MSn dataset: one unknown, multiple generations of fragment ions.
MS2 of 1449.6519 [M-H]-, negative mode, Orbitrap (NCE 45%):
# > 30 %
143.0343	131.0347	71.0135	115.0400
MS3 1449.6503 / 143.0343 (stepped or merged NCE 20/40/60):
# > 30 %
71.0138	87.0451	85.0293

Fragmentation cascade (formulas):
C68H105O33-, minus C62H98O29 gives C6H7O4-
FORMULA: C68H106O33
SMILES: CC=C(C)C(=O)OC1C(OC(C)=O)C23C(O)OC4(CCC5C6(C)CCC(OC7OC(C(=O)O)C(O)C(OC8OC(CO)C(O)C(O)C8OC8OC(C)C(O)C(O)C8OC8OCC(O)C(O)C8O)C7OC7OC(CO)C(O)C(O)C7O)C(C)(C)C6CCC5(C)C4(C)CC2OC(C)=O)C3CC1(C)C
